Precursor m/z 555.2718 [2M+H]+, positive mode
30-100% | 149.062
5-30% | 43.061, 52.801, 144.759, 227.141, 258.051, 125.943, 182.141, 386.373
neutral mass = 277.1314
formula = C15H19NO4
precursor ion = C30H39N2O8+
fragments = 149.062 C9H9O2+
smiles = COCc1ccc(C(=O)N2CCCC(C(=O)O)C2)cc1
name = 1-[4-(methoxymethyl)benzoyl]piperidine-3-carboxylic acid
instrument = Bruker timsTOF Pro 2
collision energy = 60 eV
ccs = 215.1
